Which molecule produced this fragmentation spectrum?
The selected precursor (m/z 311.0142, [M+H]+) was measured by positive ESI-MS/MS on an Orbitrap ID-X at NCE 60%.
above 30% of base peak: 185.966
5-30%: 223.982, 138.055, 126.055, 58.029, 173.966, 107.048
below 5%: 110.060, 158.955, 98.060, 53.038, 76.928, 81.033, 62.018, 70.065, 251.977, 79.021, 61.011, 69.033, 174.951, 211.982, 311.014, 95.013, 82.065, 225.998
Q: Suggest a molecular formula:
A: C11H11BrN4O2
Q: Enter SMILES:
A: n1cc(Br)cnc1N1CC2C(=O)N(C)C(=O)C2C1
